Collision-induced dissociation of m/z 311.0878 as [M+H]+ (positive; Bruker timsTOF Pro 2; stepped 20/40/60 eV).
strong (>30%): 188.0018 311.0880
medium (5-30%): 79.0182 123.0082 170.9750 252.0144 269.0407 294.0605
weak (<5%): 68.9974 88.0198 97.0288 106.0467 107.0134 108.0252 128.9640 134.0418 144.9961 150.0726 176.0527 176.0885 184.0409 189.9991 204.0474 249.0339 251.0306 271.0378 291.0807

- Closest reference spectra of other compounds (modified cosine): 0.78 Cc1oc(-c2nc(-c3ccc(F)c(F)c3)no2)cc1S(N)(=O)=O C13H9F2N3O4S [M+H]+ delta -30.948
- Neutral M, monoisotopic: 310.0799
- Which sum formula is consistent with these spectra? C11H16F2N2O4S
- Give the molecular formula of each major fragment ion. 269.0407 C8H11F2N2O4S+; 188.0018 C6H6NO4S+; 170.9750 C6H3O4S+
- Substructures: amide, sulfonamide, furan
- Annotation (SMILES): CCCN(CC(F)F)C(=O)c1cc(S(N)(=O)=O)c(C)o1
- Structure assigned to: N-(2,2-difluoroethyl)-5-methyl-N-propyl-4-sulfamoylfuran-2-carboxamide
